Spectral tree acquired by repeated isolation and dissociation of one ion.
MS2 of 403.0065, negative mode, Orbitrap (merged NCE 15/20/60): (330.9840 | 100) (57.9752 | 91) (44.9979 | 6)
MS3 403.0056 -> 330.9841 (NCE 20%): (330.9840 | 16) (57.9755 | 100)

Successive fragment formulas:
C17H11N2O6S2- -(C3H4O2)-> C14H7N2O4S2-
{"adduct": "[M-H]-", "formula": "C17H12N2O6S2", "smiles": "O=C(O)CCN1C(=O)C(=Cc2ccc(-c3ccc([N+](=O)[O-])cc3)o2)SC1=S"}
